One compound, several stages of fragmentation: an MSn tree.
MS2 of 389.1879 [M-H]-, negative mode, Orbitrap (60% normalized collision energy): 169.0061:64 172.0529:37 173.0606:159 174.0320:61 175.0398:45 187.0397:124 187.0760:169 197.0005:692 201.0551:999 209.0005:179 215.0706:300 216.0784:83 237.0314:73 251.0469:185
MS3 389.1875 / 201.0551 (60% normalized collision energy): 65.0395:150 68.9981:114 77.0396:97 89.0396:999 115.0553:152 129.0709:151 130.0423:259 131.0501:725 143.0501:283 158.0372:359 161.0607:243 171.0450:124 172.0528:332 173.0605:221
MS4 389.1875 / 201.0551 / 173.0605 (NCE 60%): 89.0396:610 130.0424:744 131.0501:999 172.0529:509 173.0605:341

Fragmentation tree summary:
C23H30ClO3-, minus C11H21Cl gives C12H9O3-, minus CO gives C11H9O2-
formula	C23H31ClO3
class	Lipids and lipid-like molecules > Prenol lipids > Sesquiterpenoids
smiles	C(CCC(C)=CCCC(C)=CCc1c(O)c(Cl)c(C)c(C=O)c1O)=C(C)C
name	Ilicicolin A
